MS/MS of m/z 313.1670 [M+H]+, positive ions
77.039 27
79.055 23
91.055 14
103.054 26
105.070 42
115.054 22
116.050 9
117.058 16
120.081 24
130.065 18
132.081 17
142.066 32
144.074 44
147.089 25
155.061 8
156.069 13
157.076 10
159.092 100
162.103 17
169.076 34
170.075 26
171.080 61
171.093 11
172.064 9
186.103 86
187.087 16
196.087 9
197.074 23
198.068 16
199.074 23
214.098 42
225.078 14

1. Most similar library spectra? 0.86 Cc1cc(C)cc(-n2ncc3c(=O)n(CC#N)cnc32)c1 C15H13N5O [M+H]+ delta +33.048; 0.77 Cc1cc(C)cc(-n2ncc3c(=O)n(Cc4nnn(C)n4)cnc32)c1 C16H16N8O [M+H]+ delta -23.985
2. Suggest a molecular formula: C17H20N4O2
3. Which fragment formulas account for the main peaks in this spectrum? 105.070 C8H9+, 103.054 C8H7+, 77.039 C6H5+
4. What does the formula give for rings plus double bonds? 10
5. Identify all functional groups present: alcohol, benzene ring, pyrazole, pyrimidine
6. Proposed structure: CCC(O)Cn1cnc2c(cnn2-c2cc(C)cc(C)c2)c1=O
7. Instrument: Bruker timsTOF Pro 2
8. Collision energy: 60 eV
9. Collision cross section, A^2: 180.4
